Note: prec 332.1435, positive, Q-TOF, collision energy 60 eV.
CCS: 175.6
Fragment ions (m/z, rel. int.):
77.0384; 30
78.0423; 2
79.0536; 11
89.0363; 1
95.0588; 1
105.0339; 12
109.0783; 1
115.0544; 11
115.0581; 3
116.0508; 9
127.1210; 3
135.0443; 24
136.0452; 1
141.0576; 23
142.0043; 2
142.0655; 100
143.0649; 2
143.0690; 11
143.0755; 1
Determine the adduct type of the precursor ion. [M+H]+. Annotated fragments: 142.0655 C10H8N+, 141.0576 C10H7N+, 79.0536 C6H7+, 77.0384 C6H5+. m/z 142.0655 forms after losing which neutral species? C7H14N2O2S. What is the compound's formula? C17H21N3O2S. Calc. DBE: 9. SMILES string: C1CC2CN(S(=O)(=O)Cc3cccc4cccnc34)CCN2C1. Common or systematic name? 8-({octahydropyrrolo[1,2-a]pyrazine-2-sulfonyl}methyl)quinoline.
